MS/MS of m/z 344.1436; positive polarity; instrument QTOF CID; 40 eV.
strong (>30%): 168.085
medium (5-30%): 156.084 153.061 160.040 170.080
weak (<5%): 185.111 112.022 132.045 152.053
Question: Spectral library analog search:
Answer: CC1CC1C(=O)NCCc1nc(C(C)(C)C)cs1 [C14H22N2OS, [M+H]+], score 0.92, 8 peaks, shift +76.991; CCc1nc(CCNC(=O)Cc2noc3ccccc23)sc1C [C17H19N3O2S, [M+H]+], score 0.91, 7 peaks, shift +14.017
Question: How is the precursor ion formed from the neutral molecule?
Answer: [M+H]+
Question: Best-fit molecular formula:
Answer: C18H21N3O2S
Question: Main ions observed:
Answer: 185.111 C9H17N2S+, 168.085 C9H14NS+, 160.040 C9H6NO2+, 156.084 C8H14NS+, 153.061 C8H11NS+
Question: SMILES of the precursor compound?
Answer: CC(C)(C)c1csc(CCNC(=O)Cc2noc3ccccc23)n1
